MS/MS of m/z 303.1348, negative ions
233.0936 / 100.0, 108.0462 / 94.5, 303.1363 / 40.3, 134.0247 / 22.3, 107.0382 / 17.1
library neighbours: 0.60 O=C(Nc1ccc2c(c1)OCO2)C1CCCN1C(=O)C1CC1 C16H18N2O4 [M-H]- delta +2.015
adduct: [M-H]-
candidate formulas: C14H22F2N2OS (0.0 ppm), C16H20N2O4 (-0.8 ppm), C19H19F3 (-5.9 ppm), C14H25FN2S2 (-7.4 ppm); 31 CHNOPSFCl formulas within 10 ppm
formula: C16H20N2O4
precursor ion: C16H19N2O4-
fragments: 233.0936 C12H13N2O3-; 134.0247 C7H4NO2-; 108.0462 C6H6NO-; 107.0382 C6H5NO-
name: 2-oxo-N-[2-(oxolan-3-yloxy)phenyl]piperidine-4-carboxamide
smiles: O=C1CC(C(=O)Nc2ccccc2OC2CCOC2)CCN1
instrument: Bruker timsTOF Pro 2
collision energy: 20/40/60 eV combined
ccs: 172.8
